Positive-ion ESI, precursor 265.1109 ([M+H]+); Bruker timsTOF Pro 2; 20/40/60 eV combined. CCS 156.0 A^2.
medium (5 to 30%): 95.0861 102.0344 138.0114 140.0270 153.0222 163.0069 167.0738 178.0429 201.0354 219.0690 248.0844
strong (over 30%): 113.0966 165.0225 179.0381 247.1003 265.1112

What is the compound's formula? C14H17ClN2O. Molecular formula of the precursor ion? C14H18ClN2O+. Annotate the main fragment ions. 247.1003 C14H16ClN2+; 179.0381 C9H8ClN2+; 165.0225 C8H6ClN2+. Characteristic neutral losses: H2O (water) to 247.1003. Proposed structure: N#Cc1cccc(Cl)c1N1CCCC(CCO)C1.
